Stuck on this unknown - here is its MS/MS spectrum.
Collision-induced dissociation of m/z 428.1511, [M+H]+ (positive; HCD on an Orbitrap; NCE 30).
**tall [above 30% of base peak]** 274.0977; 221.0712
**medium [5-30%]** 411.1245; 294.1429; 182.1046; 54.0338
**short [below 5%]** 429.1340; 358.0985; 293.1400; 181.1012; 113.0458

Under [M+H]+, neutral M equals 428.1511 - 1.0073 = 427.1438 Da.
Tolerance 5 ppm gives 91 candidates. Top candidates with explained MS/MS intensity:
C21H22ClF4N3 0.0 ppm, 94%
C12H27ClN9O2PS +0.9 ppm, 94%
C24H18FN5O2 -1.5 ppm, 98%
C15H20F2N9O2P -1.7 ppm, 98%
C12H26F4N5O3PS +1.9 ppm, 98%
Rather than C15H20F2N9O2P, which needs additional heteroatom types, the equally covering C24H18FN5O2 is selected (-1.5 ppm, RDBE 18).
Explained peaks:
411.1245 C24H16FN4O2+, loss of ammonia (H3N)
358.0985 C21H13FN3O2+, loss of C3H6N2
274.0977 C17H12N3O+, loss of C7H7FN2O
221.0712 C14H9N2O+, loss of C10H10FN3O
54.0338 C3H4N+, loss of C21H15FN4O2
Cleavage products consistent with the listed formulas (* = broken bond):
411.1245 *C(=O)c1cc(NC(=O)c2cn(CCC#N)nc2-c2cccc3ccccc23)ccc1F
358.0985 *C(=O)c1cc(NC(=O)c2cn(*)nc2-c2cccc3ccccc23)ccc1F
274.0977 *C(=O)c1cn(CCC#N)nc1-c1cccc2ccccc12
221.0712 *C(=O)c1cn(*)nc1-c1cccc2ccccc12
The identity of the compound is N#CCCn1cc(C(=O)Nc2ccc(F)c(C(N)=O)c2)c(-c2cccc3ccccc23)n1, formula C24H18FN5O2.
